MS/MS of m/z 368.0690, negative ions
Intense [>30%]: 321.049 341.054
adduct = [M-H]-
candidate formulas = C22H7N7 (0.0 ppm), C15H17Cl2N5O2 (+0.9 ppm), C16H14F3N3O2S (+1.1 ppm), C13H16ClN7O2S (-3.2 ppm), C13H13ClF5N5 (-4.6 ppm); 68 CHNOPSFCl formulas within 5 ppm
formula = C16H14F3N3O2S
precursor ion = C16H13F3N3O2S-
smiles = CCCNC(=O)CSc1nc(-c2ccco2)cc(C(F)(F)F)c1C#N
instrument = Orbitrap ID-X
collision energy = NCE 15
